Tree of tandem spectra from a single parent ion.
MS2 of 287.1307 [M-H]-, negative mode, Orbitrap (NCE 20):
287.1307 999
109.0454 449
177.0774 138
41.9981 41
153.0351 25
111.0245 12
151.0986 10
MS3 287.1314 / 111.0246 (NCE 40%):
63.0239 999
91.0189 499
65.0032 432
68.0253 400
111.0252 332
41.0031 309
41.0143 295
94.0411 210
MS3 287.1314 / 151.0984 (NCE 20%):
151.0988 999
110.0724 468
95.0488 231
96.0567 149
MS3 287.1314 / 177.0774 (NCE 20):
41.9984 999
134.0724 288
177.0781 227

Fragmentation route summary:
C15H16FN4O-, minus C8H5FO gives C7H11N4-
C15H16FN4O-, minus C7H7F gives C8H9N4O-
Formula	C15H17FN4O
Smiles	c1(F)ccc(CC(=O)NC2CCc3nc(C)nn3C2)cc1
